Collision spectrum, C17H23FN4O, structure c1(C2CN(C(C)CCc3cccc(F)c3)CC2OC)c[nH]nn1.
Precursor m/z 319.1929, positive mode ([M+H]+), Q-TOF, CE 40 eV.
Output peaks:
-----
109.046(100)
137.083(60)
80.051(18)
92.050(16)
169.109(12)
82.066(10)
108.069(5)
112.077(4)
83.030(4)
319.193(3)
109.077(3)
-----
CCS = 169.7
